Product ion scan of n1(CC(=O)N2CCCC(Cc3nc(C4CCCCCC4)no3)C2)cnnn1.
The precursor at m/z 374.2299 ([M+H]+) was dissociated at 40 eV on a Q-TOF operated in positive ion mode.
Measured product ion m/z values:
{139.123, 1.00}
{126.092, 0.55}
{124.076, 0.36}
{180.114, 0.31}
{96.081, 0.23}
{151.087, 0.18}
{151.124, 0.15}
{208.108, 0.13}
{163.087, 0.11}
{165.103, 0.10}
{81.071, 0.10}
{137.108, 0.07}
{122.097, 0.07}
{108.081, 0.07}
{95.086, 0.06}
{80.050, 0.06}
{138.092, 0.06}
{123.093, 0.05}
{79.055, 0.05}
{97.102, 0.05}
Ion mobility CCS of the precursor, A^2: 189.1
